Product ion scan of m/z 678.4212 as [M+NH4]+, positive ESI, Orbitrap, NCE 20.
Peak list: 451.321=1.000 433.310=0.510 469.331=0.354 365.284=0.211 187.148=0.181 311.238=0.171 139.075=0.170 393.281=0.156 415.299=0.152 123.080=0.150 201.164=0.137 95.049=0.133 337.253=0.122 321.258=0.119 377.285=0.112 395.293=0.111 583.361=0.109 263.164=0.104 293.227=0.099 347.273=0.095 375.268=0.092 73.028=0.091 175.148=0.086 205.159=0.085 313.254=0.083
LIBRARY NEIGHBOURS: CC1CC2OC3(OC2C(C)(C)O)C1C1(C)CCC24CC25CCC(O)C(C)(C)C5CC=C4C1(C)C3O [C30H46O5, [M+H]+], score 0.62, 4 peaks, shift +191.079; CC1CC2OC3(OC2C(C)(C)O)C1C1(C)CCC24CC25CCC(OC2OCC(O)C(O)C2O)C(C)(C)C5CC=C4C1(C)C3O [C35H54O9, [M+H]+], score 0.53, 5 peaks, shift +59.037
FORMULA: C37H56O10
FRAGMENTS: 469.331 C30H45O4+, 451.321 C30H43O3+, 433.310 C30H41O2+
RDBE: 10
GROUPS: ester; alcohol; glycoside; epoxide; steroid-type tetracycle
SMILES: C12(CC(C)C3C(CC4(C)C5CCC6C(C)(C)C(OC7OCC(O)C(O)C7O)CCC67CC57CC(OC(C)=O)C34C)O1)OCC1(C)OC12
REPORTED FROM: Actaea racemosa, Actaea cimicifuga and 4 more
